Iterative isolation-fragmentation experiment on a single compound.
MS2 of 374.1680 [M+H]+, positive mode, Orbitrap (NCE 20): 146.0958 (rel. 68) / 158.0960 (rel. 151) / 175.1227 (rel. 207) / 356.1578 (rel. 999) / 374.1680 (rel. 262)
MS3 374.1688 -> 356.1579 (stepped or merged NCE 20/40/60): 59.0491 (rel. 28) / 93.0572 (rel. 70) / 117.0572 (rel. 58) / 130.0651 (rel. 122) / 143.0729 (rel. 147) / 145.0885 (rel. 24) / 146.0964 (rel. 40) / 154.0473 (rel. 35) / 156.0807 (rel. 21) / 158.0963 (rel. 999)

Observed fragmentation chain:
C17H23F3N3O3+ -(H2O)-> C17H21F3N3O2+
Formula: C17H22F3N3O3
Smiles: FC(F)(F)C(=O)NC(C)(C)C(=O)N1CCC(O)(Cc2ccccn2)CC1
